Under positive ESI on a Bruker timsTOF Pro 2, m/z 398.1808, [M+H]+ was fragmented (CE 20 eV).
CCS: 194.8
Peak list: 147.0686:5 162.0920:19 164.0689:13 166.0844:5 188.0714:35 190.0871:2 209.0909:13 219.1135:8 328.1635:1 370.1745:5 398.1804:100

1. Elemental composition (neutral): C18H22F3N5O2
2. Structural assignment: COc1ccc(-n2nnc(C(=O)NCC3CCN(CC(F)(F)F)C3)c2C)cc1
